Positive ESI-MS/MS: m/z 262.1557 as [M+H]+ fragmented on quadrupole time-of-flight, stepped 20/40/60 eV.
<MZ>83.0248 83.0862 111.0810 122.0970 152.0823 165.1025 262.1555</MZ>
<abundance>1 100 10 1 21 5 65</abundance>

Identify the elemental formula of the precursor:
C14H20N3O2+
Interpret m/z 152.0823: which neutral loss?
C7H10O
From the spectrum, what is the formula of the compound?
C14H19N3O2
Propose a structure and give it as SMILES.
CCCc1nc(-c2noc(C3CCCCC3)n2)co1
